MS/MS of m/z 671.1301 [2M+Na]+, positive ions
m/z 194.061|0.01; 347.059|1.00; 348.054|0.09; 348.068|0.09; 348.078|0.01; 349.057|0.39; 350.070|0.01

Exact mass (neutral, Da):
324.0699
Molecular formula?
C15H17ClN2O2S
Give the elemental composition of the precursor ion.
C30H34Cl2N4NaO4S2+
Structure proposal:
CC1CCCN(C(=O)CSc2nc3cc(Cl)ccc3o2)C1
Which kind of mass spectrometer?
Bruker timsTOF Pro 2
Energy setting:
60 eV
Collision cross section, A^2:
240.2
